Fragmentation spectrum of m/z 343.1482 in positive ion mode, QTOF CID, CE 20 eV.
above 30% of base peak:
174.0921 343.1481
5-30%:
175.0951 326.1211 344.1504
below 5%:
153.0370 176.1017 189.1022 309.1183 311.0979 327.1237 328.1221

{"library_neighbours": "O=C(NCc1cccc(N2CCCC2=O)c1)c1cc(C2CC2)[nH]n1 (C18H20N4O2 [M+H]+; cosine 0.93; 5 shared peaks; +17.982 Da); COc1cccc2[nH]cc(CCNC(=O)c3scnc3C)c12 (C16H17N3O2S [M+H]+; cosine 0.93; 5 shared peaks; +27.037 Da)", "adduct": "[M+H]+", "formula": "C19H22N2O2S", "fragments": "326.1211 C19H20NO2S+, 174.0921 C11H12NO+, 153.0370 C8H9OS+", "smiles": "O=C1CCCN1c1cccc(CNCc2ccc(S(C)=O)cc2)c1", "name": "1-[3-({[(4-methanesulfinylphenyl)methyl]amino}methyl)phenyl]pyrrolidin-2-one"}
